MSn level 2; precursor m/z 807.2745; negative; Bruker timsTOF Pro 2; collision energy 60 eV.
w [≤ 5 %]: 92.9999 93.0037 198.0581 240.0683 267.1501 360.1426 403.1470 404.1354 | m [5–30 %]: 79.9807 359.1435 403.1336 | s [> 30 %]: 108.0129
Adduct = [2M-H]-
Neutral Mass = 404.1406
Formula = C20H24N2O5S
Smiles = CCS(=O)(=O)NCc1ccc(C(=O)N(CC(=O)O)Cc2ccc(C)cc2)cc1
